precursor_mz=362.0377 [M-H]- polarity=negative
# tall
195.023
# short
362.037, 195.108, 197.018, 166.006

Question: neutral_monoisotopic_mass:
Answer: 363.0444
Question: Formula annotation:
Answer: C16H14ClN3O3S
Question: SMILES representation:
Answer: Cn1c(=O)c2cc(C(=O)NCc3ccccc3Cl)sc2n(C)c1=O
Question: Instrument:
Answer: Bruker timsTOF Pro 2
Question: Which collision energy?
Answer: 20 eV
Question: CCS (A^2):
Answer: 186.5
